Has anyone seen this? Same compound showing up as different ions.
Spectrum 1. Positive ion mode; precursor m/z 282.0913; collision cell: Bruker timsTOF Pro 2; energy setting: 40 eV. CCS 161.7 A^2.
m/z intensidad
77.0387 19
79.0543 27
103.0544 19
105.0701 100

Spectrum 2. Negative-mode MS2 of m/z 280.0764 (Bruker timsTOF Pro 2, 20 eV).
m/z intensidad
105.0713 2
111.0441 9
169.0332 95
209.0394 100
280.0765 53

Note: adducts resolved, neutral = 281.0840 from 282.0913 as [M+H]+; 281.0837 from 280.0764 as [M-H]-.
1. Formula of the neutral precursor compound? C12H15N3O3S
2. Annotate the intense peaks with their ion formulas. from the [M-H]- precursor, 169.0332 C8H9O2S-
3. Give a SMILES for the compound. CCc1nnc(NS(=O)(=O)c2ccc(C)cc2C)o1
